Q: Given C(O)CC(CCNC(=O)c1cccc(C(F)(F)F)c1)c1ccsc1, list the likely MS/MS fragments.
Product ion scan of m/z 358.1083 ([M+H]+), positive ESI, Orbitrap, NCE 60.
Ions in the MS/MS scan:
44.9791 | 0.03
58.9947 | 0.09
67.0538 | 0.06
97.0102 | 0.17
105.0694 | 0.09
111.0259 | 0.05
115.0538 | 0.04
117.0694 | 0.19
118.0773 | 0.05
123.0258 | 0.27
136.0339 | 0.05
145.0256 | 0.14
149.0414 | 0.08
151.0572 | 0.27
163.0362 | 0.03
173.0206 | 1.00
